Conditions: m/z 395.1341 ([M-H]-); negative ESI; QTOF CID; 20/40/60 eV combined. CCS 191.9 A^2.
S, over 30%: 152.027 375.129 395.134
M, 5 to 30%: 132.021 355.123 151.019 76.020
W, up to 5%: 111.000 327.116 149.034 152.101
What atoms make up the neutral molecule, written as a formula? C18H19F3N4O3. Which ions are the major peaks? 375.129 C18H17F2N4O3-, 355.123 C18H16FN4O3-, 152.027 C6H3FN3O-. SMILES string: Cc1ccc(NC(=O)c2c(C(F)(F)F)n[nH]c2C)cc1C(=O)N1CCOCC1.
